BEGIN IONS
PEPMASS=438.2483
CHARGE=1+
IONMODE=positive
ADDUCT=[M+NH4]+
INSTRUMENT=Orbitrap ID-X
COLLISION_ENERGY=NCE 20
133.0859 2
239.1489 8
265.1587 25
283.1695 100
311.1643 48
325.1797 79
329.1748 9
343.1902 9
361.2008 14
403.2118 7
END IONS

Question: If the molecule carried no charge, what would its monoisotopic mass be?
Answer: 420.2148
Question: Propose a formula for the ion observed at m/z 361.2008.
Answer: C21H29O5+
Question: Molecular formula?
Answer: C23H32O7
Question: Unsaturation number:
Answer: 8
Question: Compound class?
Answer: Prenol lipids / Diterpenoids
Question: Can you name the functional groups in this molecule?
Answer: ester; phenol; alcohol; methoxy; benzene ring
Question: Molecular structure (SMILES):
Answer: COC(=O)C1(C)CCC(O)C2(C)c3cc(O)c(C(C)C)cc3C(O)C(OC(C)=O)C12
